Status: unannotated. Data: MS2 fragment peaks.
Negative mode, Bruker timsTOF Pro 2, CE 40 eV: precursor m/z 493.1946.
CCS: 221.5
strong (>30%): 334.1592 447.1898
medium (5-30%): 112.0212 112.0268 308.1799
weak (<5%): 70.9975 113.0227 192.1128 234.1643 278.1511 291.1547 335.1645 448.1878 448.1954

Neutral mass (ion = [M+HCOO]-): 493.1946 - 44.9982 = 448.1964 Da.
The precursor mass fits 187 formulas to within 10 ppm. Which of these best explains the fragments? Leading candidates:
C14H28N10O5S -0.2 ppm, 100%
C22H32N4O2S2 -0.6 ppm, 100%
C20H26F2N8S -1.2 ppm, 100%
C17H24F4N8O2 +1.3 ppm, 100%
Both C22H32N4O2S2 and C14H28N10O5S account for the product ions equally. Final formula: C22H32N4O2S2 (-0.6 ppm, RDBE 9).
Fragment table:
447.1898 C22H31N4O2S2-, loss of formic acid from the adduct (CH2O2)
334.1592 C17H24N3O2S-, loss of C6H9NO2S
308.1799 C16H26N3OS-, loss of C7H7NO3S
112.0212 C5H6NS-, loss of C18H27N3O4S
Formula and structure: C22H32N4O2S2; Cc1nc(CC(=O)NCC2(C)CC(NC(=O)Cc3csc(C)n3)CC(C)(C)C2)cs1
